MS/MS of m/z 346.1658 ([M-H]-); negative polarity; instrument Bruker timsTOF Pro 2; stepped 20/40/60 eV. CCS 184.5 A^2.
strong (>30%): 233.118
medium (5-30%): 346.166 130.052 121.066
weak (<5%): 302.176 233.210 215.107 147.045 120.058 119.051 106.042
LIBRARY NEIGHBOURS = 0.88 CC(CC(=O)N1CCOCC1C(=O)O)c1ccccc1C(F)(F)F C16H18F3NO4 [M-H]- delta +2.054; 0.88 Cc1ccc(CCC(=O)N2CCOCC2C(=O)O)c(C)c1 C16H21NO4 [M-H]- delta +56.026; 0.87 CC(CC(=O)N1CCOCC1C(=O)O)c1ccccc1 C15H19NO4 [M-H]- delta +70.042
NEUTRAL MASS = 347.1733
CANDIDATE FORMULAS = C19H25NO5 (-0.6 ppm), C17H30FNOS2 (-6.4 ppm), C15H29N3O2S2 (+8.5 ppm), C9H24ClF2N9O (-8.5 ppm); 41 CHNOPSFCl formulas within 10 ppm
FORMULA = C19H25NO5
SMILES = O=C(O)C1COCCN1C(=O)CCc1cccc(OC2CCCC2)c1
